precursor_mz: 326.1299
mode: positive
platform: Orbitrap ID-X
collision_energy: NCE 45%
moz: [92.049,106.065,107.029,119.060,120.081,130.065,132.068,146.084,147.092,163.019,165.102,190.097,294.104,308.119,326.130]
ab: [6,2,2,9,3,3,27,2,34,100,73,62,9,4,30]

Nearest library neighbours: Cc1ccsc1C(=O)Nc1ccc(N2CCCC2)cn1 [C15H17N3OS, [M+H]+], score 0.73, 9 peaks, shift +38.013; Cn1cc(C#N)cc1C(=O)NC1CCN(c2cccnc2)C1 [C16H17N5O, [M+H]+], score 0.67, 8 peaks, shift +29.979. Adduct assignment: [M+H]+. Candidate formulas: C18H16FN3O2 (-0.1 ppm), C11H24N3O4PS (+0.3 ppm), C10H18ClF2N7O (-1.0 ppm), C10H20FN5O4S (+1.9 ppm); 24 CHNOPSFCl formulas within 5 ppm. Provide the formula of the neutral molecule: C18H16FN3O2. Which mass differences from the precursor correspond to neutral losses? H2O (water) to 308.119. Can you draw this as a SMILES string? CCc1cc(C2CC2)nc(NC(=O)c2cc3cc(F)ccc3o2)n1. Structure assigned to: N-(4-Cyclopropyl-6-ethylpyrimidin-2-yl)-5-fluorobenzofuran-2-carboxamide.
